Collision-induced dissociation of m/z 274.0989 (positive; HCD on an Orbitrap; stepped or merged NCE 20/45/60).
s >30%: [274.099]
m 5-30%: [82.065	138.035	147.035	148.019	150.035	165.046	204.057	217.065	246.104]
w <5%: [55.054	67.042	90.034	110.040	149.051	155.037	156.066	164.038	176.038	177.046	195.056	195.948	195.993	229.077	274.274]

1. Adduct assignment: [M+H]+
2. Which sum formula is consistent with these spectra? C14H12FN3O2
3. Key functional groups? benzene ring; pyrimidine; aryl fluoride
4. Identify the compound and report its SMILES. c12c(F)cccc1nc(-c1coc(CCC)n1)[nH]c2=O
